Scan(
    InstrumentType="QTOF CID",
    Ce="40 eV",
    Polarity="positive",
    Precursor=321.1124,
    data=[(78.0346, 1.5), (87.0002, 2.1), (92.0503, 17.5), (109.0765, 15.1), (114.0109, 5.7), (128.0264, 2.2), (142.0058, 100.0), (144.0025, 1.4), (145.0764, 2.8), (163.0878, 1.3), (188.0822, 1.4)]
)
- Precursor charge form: [M+H]+
- Candidate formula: C15H17ClN4O2
- What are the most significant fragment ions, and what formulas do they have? 142.0058 C6H5ClNO+, 114.0109 C5H5ClN+, 109.0765 C6H9N2+, 92.0503 C6H6N+
- Structure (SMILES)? C(=O)(NCCC(=O)NCc1ccccn1)c1cc(Cl)cn1C
- Library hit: 3-[(4-chloro-1-methyl-1H-pyrrol-2-yl)formamido]-N-[(pyridin-2-yl)methyl]propanamide
